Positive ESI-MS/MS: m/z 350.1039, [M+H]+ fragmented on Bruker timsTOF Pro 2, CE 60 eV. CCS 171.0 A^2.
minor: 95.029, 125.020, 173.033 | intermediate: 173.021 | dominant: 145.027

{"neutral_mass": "349.0959", "precursor_ion": "C15H19F3NO3S+", "fragments": "173.021 C8H4F3O+; 145.027 C7H4F3+", "formula": "C15H18F3NO3S", "rdbe": "6", "groups": "amide, sulfone, benzene ring, trifluoromethyl", "smiles": "CC(CS(C)(=O)=O)N(C(=O)c1ccc(C(F)(F)F)cc1)C1CC1"}
